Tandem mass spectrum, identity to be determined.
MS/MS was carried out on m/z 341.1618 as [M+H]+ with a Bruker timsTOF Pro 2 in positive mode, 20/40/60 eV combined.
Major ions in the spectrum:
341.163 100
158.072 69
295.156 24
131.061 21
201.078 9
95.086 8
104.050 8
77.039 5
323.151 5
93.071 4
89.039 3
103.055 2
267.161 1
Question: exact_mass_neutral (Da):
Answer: 340.1535
Question: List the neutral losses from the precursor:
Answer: CH2O2 (formic acid (or H2O + CO)) to 295.156
Question: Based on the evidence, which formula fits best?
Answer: C18H20N4O3
Question: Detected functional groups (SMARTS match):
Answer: carboxylic acid, amide, benzene ring
Question: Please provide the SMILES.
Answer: O=C(O)C12CCC(C(=O)NCc3cccc(-n4cncn4)c3)(CC1)C2
